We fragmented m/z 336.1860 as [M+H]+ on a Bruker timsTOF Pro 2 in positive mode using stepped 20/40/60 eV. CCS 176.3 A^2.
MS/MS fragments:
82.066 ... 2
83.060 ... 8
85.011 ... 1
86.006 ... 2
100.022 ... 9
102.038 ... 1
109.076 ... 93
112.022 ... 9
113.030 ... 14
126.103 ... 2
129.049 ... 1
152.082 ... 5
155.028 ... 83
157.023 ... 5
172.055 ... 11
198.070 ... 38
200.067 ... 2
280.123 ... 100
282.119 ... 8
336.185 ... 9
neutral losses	C4H8 (butene) to 280.123
formula	C16H25N5OS
smiles	Cc1nn(C(C)(C)C)cc1C(C)NC(=O)NCc1scnc1C
name	1-[1-(1-tert-butyl-3-methyl-1H-pyrazol-4-yl)ethyl]-3-[(4-methyl-1,3-thiazol-5-yl)methyl]urea
